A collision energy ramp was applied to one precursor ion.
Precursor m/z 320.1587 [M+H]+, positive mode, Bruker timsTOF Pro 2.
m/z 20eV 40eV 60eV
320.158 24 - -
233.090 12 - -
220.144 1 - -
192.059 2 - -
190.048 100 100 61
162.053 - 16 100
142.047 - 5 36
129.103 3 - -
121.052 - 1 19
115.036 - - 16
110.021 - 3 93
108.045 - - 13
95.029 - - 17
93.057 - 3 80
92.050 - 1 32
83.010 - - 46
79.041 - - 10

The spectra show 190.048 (C8H7F3NO+) as the strongest signal at low energy, with 162.053 (C7H7F3N+) taking its place at high energy.
1. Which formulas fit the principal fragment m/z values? 233.090 C10H12F3N2O+; 190.048 C8H7F3NO+; 162.053 C7H7F3N+; 121.052 C7H7NO+; 108.045 C6H6NO+; 93.057 C6H7N+; 92.050 C6H6N+; 83.010 C2H2F3+
2. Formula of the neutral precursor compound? C14H20F3N3O2
3. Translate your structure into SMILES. CC(C)NC(=O)CN(C)Cc1ccc(OCC(F)(F)F)nc1
